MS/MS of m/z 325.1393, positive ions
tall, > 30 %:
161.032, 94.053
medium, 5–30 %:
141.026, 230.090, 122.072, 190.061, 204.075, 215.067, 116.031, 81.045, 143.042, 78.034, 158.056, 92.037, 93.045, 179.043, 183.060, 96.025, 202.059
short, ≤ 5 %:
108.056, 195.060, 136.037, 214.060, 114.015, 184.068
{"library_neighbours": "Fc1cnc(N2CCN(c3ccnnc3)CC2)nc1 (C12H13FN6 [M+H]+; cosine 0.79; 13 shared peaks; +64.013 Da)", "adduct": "[M+H]+", "formula": "C14H15F3N6", "rdbe": "9", "smiles": "Cc1cc(C(F)(F)F)nc(N2CCN(c3ccnnc3)CC2)n1", "name": "4-methyl-2-[4-(pyridazin-4-yl)piperazin-1-yl]-6-(trifluoromethyl)pyrimidine", "instrument": "Bruker timsTOF Pro 2", "collision_energy": "60 eV", "ccs": "177.9"}
